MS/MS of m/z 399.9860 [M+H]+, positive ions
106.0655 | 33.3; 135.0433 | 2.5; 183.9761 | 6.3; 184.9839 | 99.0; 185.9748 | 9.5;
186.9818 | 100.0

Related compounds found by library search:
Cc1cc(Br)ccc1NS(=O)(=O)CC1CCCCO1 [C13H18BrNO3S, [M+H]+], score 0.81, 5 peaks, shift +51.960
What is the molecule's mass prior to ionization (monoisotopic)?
398.9776
What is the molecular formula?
C15H14BrNO5S
Determine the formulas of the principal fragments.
184.9839 C7H8BrN+; 183.9761 C7H7BrN+; 106.0655 C7H8N+
Groups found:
carboxylic acid, methoxy, aniline nitrogen, sulfonamide, benzene ring, aryl bromide
Translate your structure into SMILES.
COc1ccc(C(=O)O)cc1S(=O)(=O)Nc1ccc(C)cc1Br
Compound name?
3-[(2-bromo-4-methylphenyl)sulfamoyl]-4-methoxybenzoic acid
Instrument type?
Bruker timsTOF Pro 2
Energy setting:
40 eV
Collision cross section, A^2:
177.1
